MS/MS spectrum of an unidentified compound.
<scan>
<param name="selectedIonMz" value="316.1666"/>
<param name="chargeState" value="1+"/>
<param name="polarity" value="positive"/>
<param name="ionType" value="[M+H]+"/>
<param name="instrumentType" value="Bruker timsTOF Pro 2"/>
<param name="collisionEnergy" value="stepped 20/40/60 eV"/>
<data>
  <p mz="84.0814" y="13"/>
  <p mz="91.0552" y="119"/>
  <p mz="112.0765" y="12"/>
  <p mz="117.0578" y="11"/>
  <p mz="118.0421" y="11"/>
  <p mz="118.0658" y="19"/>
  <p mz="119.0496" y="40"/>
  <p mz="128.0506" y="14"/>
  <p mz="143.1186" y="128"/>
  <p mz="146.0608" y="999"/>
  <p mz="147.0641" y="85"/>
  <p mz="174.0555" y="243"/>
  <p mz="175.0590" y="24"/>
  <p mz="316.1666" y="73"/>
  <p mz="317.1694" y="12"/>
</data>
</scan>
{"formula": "C17H21N3O3", "smiles": "CNC(=O)C1CCCN(C(=O)CN2Cc3ccccc3C2=O)C1"}
